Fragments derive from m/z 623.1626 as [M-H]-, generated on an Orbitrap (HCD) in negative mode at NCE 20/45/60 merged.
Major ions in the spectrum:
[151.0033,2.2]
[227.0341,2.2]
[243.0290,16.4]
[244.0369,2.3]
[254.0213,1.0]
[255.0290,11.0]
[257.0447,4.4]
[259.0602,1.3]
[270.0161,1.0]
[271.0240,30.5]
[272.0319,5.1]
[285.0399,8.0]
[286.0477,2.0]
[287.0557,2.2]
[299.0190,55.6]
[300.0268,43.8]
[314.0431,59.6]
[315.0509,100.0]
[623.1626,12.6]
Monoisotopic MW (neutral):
624.1690
Which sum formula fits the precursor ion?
C28H31O16-
Annotated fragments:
315.0509 C16H11O7-, 314.0431 C16H10O7-, 300.0268 C15H8O7-, 299.0190 C15H7O7-, 285.0399 C15H9O6-, 272.0319 C14H8O6-, 271.0240 C14H7O6-, 255.0290 C14H7O5-
For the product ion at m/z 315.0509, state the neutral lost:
C12H20O9
Anything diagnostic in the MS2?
151.0033 = flavonoid A-ring RDA ion (1,3A-)
Suggest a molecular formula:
C28H32O16
Degree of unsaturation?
13
State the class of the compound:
Phenylpropanoids and polyketides > Flavonoids > Flavonoid glycosides
Metabolite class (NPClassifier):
Shikimates and Phenylpropanoids / Flavonoids / Flavonols
Predicted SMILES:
c1c(O)cc2oc(-c3ccc(O)c(OC)c3)c(OC3OC(COC4OC(C)C(O)C(O)C4O)C(O)C(O)C3O)c(=O)c2c1O
